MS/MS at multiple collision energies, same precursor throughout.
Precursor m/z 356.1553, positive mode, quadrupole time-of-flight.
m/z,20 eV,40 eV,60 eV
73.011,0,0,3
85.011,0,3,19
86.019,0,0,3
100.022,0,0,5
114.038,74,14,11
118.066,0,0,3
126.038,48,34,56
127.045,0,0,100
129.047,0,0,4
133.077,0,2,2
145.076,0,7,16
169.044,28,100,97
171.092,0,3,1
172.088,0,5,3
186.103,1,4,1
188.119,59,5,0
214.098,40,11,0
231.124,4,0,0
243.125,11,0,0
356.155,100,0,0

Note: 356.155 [C18H22N5OS+] is the top peak at low CE, replaced by 127.045 [C6H9NS+] once the energy is high.
adduct	[M+H]+
fragments	243.125 C13H15N4O+; 214.098 C12H12N3O+; 188.119 C11H14N3+; 169.044 C7H9N2OS+; 145.076 C9H9N2+; 127.045 C6H9NS+; 126.038 C6H8NS+; 114.038 C5H8NS+
formula	C18H21N5OS
smiles	c1cccc(C#N)c1N1CCN(C(=O)NCc2sc(C)nc2C)CC1
name	4-(2-cyanophenyl)-N-[(2,4-dimethyl-1,3-thiazol-5-yl)methyl]piperazine-1-carboxamide
